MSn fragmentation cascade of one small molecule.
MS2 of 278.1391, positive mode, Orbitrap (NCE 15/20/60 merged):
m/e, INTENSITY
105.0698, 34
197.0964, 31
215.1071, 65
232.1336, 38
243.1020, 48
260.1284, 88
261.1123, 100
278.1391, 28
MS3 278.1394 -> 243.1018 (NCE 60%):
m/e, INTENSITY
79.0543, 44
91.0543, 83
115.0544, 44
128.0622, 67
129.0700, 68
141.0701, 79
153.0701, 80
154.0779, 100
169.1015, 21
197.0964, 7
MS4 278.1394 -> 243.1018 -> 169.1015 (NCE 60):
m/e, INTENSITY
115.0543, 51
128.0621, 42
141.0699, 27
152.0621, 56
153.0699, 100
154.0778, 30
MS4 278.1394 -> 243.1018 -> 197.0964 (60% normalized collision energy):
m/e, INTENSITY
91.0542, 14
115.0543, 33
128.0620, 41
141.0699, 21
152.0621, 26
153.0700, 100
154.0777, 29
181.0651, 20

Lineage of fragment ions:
C15H20NO4+ -(H5NO)-> C15H15O3+ -(C2H2O3)-> C13H13+
C15H20NO4+ -(H5NO)-> C15H15O3+ -(CH2O2)-> C14H13O+
1. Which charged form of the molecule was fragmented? [M+H]+
2. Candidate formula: C15H19NO4
3. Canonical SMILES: CC(=CC(=O)CC12C(=O)OC3(C)CCC1CC32)C(N)=O
4. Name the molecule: Pinthunamide
